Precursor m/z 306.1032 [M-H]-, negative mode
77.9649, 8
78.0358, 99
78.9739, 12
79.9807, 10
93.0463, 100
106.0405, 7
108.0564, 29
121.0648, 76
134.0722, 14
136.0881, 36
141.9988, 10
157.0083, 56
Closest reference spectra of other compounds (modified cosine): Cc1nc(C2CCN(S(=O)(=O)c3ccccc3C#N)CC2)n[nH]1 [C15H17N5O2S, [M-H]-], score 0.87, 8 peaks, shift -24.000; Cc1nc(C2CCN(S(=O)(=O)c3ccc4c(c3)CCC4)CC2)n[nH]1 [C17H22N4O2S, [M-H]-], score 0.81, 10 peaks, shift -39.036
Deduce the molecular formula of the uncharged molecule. C13H17N5O2S
Assign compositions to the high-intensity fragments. 157.0083 C5H5N2O2S-; 136.0881 C7H10N3-; 134.0722 C7H8N3-; 108.0564 C5H6N3-; 93.0463 C5H5N2-; 79.9807 H2NO2S-; 78.9739 HNO2S-; 78.0358 C5H4N-
Which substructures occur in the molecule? sulfonamide; pyridine; piperidine
Candidate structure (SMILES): Cc1nc(C2CCN(S(=O)(=O)c3cccnc3)CC2)n[nH]1
Instrument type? Bruker timsTOF Pro 2
Energy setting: 60 eV
CCS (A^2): 167.6
